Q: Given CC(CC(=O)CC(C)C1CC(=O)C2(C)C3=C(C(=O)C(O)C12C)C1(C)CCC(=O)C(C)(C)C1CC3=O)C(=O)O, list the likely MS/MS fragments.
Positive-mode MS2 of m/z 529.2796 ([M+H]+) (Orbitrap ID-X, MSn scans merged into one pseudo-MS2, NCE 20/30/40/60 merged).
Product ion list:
30-100%:
363.1951; 381.2058
5-30%:
197.0961; 225.0910; 293.1538; 345.1846; 353.2107; 529.2793
